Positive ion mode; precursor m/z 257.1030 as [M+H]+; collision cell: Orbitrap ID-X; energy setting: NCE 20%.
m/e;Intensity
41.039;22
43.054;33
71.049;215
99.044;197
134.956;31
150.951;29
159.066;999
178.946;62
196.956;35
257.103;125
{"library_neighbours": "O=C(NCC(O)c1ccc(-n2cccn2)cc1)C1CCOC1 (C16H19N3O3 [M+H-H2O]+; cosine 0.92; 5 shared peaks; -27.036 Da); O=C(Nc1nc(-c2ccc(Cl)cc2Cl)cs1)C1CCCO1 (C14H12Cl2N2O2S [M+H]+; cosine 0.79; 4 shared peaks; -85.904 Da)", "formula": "C13H12N4O2", "groups": "benzene ring, pyrazole", "smiles": "n1oc(C2CCOC2)nc1-c1n[nH]c2ccccc12"}
